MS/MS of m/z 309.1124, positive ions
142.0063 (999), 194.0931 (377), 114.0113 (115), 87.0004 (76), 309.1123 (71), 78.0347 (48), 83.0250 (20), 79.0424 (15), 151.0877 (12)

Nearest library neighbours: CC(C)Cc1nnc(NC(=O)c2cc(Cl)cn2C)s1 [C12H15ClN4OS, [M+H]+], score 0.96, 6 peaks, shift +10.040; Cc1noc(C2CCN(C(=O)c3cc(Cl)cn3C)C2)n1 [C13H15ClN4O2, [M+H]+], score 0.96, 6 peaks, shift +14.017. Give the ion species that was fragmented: [M+H]+. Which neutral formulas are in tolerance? C19H16O4 (+0.9 ppm), C14H17ClN4O2 (+3.6 ppm), C8H19ClF2N4O4 (-3.8 ppm); 52 CHNOPSFCl formulas within 10 ppm. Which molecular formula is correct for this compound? C14H17ClN4O2. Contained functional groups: amide, piperidine, aryl chloride. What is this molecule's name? 1-(4-chloro-1-methyl-1H-pyrrole-2-carbonyl)-3-(3-methyl-1,2,4-oxadiazol-5-yl)piperidine. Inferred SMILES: Cc1noc(C2CCCN(C(=O)c3cc(Cl)cn3C)C2)n1. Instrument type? Bruker timsTOF Pro 2. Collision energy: stepped 20/40/60 eV. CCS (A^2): 167.3.
